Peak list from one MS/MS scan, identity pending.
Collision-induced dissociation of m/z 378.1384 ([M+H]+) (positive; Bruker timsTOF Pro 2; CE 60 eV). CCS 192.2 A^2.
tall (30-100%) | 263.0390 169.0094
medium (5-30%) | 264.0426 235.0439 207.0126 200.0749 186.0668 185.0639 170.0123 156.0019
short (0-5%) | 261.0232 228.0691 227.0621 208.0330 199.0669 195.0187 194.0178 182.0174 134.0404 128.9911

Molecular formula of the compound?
C19H21ClFN3O2
Substance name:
2-{1-[1-(4-chloro-2-fluorophenyl)-1H,4H,5H,6H-cyclopenta[c]pyrazole-3-carbonyl]azetidin-3-yl}propan-2-ol
Molecular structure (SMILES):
CC(C)(O)C1CN(C(=O)c2nn(-c3ccc(Cl)cc3F)c3c2CCC3)C1
